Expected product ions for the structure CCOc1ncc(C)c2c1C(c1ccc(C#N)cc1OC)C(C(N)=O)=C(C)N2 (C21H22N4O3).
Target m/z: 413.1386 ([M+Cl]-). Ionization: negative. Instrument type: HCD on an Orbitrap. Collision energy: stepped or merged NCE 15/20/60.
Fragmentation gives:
244.108 (999), 377.161 (379), 41.998 (280), 102.034 (36)
